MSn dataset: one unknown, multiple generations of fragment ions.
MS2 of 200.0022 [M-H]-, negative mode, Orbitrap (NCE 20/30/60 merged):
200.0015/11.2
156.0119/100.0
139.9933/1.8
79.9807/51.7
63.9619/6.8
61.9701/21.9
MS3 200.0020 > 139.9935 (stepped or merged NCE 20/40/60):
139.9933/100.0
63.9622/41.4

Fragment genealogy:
C7H6NO4S- -(CH2NO2)-> C6H4O2S-
What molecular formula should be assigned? C7H7NO4S. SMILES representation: NS(=O)(=O)c1ccc(C(=O)O)cc1. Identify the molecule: 4-Sulfamoylbenzoic acid.
